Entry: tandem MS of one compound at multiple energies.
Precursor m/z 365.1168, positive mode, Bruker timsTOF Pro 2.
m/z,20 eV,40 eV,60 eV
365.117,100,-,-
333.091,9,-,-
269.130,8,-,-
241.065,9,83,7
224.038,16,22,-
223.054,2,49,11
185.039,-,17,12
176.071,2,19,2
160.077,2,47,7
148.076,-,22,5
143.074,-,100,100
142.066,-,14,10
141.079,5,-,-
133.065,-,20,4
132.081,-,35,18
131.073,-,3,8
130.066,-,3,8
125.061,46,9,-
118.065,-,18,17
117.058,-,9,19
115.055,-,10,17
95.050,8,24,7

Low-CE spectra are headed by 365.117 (C17H21N2O5S+); high-CE spectra are headed by 143.074 (C10H9N+).
Which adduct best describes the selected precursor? [M+H]+
Peak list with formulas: 241.065 C10H13N2O3S+, 224.038 C10H10NO3S+, 223.054 C10H11N2O2S+, 160.077 C10H10NO+, 148.076 C9H10NO+, 143.074 C10H9N+, 142.066 C10H8N+, 132.081 C9H10N+
Proposed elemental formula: C17H20N2O5S
What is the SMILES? COCC(NS(=O)(=O)c1ccc2c(c1)CCCC(=O)N2)c1ccco1
